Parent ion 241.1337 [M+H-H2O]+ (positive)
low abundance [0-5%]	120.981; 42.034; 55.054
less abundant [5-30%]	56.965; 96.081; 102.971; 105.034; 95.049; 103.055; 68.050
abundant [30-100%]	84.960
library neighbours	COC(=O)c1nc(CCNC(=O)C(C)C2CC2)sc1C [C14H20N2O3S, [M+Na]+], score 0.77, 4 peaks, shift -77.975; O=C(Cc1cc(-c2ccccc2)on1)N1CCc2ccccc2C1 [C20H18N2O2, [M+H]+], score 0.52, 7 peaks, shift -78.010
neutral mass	258.1368
formula	C15H18N2O2
instrument	Orbitrap ID-X
collision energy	NCE 60
